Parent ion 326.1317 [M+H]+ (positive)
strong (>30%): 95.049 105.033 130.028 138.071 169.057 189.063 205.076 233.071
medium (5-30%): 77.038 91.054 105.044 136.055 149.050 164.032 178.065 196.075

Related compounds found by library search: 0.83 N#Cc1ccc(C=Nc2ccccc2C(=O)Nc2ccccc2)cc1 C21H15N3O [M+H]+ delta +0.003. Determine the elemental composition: C18H19N3OS. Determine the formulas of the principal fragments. 105.033 C7H5O+; 95.049 C6H7O+; 77.038 C6H5+. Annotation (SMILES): C(CNC(=S)Nc1ccc(OC)cc1)c1c[nH]c2ccccc12. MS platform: Orbitrap ID-X. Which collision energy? NCE 60.
